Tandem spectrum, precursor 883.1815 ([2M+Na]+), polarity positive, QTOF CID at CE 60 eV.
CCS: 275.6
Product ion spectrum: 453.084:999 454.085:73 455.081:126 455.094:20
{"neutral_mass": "430.0963", "formula": "C21H20Cl2N4O2"}
